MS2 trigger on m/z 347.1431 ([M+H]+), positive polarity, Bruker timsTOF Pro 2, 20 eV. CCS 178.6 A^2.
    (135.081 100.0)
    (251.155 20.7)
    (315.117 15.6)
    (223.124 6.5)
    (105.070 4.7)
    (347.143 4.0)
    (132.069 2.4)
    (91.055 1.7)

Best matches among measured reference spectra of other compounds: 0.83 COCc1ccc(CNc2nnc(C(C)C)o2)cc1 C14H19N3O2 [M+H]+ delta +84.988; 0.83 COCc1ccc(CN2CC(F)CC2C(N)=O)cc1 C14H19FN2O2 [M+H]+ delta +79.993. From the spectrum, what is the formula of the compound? C18H22N2O3S. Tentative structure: COCc1ccc(CNc2cccc(N3CCCS3(=O)=O)c2)cc1.
